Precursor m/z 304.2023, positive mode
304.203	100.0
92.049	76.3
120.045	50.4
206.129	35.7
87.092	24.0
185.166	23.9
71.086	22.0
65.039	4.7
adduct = [M+H]+
candidate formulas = C17H25N3O2 (+1.1 ppm), C15H30NO3P (-4.3 ppm), C12H25F4N3O (+5.4 ppm), C10H22FN9O (+6.2 ppm), C14H29N3O2S (-10.0 ppm); 11 CHNOPSFCl formulas within 10 ppm
formula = C17H25N3O2
fragments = 206.129 C11H16N3O+; 120.045 C7H6NO+; 92.049 C6H6N+
smiles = CCC(C)(C)C(=O)N1CCN(C(=O)Cc2ccccn2)CC1
instrument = Bruker timsTOF Pro 2
collision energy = stepped 20/40/60 eV
ccs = 168.2
